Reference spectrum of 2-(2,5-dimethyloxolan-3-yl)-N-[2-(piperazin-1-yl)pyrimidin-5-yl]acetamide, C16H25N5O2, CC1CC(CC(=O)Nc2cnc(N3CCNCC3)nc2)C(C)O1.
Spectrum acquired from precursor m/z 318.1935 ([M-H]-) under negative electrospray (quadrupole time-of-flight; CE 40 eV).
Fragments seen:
95.050 54
108.046 162
121.053 21
134.059 226
163.099 29
178.110 999
274.168 106
318.194 304
Collision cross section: 189.6
